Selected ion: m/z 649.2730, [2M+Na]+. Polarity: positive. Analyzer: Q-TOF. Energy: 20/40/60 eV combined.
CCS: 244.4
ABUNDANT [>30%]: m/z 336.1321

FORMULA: C17H19N3O3
PRECURSOR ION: C34H38N6NaO6+
FRAGMENTS: 336.1321 C17H19N3NaO3+
